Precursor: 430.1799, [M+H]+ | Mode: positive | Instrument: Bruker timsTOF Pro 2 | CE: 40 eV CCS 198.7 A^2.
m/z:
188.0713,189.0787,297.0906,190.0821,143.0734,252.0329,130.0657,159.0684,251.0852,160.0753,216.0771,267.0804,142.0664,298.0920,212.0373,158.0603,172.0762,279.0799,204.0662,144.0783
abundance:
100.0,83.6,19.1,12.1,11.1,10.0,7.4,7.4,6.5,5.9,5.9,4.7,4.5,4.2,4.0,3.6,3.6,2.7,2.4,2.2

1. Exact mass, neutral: 429.1722
2. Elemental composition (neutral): C22H27N3O4S
3. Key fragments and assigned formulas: 297.0906 C13H17N2O4S+; 189.0787 C11H11NO2+; 188.0713 C11H10NO2+
4. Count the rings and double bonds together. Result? 11
5. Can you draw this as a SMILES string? CN(C)S(=O)(=O)c1ccc(N2CCOCC2)c(C(=O)N2CCCc3ccccc32)c1
